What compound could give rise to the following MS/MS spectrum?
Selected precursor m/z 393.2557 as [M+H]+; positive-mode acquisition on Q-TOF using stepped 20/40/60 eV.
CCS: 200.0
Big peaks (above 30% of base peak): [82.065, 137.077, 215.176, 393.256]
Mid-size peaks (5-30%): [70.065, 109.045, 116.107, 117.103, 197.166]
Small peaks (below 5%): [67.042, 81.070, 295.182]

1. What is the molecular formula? C22H33FN2O3
2. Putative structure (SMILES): CC(C)CCC(=O)NCC1(O)CCN(C(=O)CC(C)(C)c2ccc(F)cc2)C1
